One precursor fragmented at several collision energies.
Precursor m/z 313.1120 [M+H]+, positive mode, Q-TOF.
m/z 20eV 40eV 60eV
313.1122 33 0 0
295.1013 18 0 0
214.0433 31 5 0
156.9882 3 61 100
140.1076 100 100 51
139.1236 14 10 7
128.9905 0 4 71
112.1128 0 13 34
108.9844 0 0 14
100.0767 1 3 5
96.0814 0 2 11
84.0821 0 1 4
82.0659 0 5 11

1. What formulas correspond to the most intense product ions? 295.1013 C15H17ClFN2O+; 214.0433 C10H10ClFNO+; 140.1076 C8H14NO+; 139.1236 C8H15N2+; 128.9905 C6H3ClF+; 112.1128 C7H14N+; 108.9844 C6H2Cl+; 96.0814 C6H10N+
2. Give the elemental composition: C15H18ClFN2O2
3. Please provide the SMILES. CC(CNC(=O)c1cccc(F)c1Cl)N1CCCCC1=O
4. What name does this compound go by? 2-chloro-3-fluoro-N-[2-(2-oxopiperidin-1-yl)propyl]benzamide
